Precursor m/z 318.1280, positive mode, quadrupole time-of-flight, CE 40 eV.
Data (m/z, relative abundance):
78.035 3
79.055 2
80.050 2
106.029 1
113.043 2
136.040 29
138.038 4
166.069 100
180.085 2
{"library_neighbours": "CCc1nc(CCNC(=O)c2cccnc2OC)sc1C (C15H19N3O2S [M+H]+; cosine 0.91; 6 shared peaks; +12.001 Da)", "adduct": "[M+H]+", "neutral_mass": "317.1198", "candidate_formulas": "C12H22ClF2NO4 (+0.6 ppm), C16H19N3O2S (+2.9 ppm), C9H22ClFN5O2P (+7.4 ppm), C9H20FN3O8 (-8.6 ppm); 50 CHNOPSFCl formulas within 10 ppm", "formula": "C16H19N3O2S", "groups": "amide, methoxy, pyridine, thiazole", "name": "2-methoxy-N-[2-(4,5,6,7-tetrahydro-1,3-benzothiazol-2-yl)ethyl]pyridine-3-carboxamide", "smiles": "C(CNC(=O)c1cccnc1OC)c1nc2c(s1)CCCC2"}
